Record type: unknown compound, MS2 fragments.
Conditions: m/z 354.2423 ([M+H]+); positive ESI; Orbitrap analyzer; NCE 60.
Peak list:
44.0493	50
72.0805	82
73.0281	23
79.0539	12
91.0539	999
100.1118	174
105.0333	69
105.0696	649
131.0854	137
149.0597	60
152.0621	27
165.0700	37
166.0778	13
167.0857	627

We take [M+H]+, so the intact neutral weighs 354.2423 - 1.0073 = 353.2350 Da.
Candidate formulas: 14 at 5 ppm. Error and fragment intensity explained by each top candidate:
C18H32ClN5 +1.1 ppm, 71%
C23H31NO2 -1.3 ppm, 100%
C16H28FN7O +3.1 ppm, 75%
C20H32FNO3 -4.5 ppm, 76%
The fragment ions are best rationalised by C23H31NO2 (delta -1.3 ppm, RDBE 9).
Key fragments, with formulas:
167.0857 C13H11+, loss of C10H21NO2
165.0700 C13H9+, loss of C10H23NO2
131.0854 C10H11+, loss of C13H21NO2
100.1118 C6H14N+, loss of C17H18O2
72.0805 C4H10N+, loss of C19H22O2
44.0493 C2H6N+, loss of C21H26O2
What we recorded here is proadifen, with formula C23H31NO2 and SMILES CCCC(C(=O)OCCN(CC)CC)(c1ccccc1)c1ccccc1.
